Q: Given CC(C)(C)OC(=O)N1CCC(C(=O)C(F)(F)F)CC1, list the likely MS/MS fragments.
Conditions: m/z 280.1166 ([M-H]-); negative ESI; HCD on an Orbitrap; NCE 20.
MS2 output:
Strong [above 30% of base peak]: m/z 280.1155 [C12H17F3NO3-],260.1092 [C12H16F2NO3-]
Medium [5-30%]: m/z 68.9951 [CF3-],159.0493,180.0633
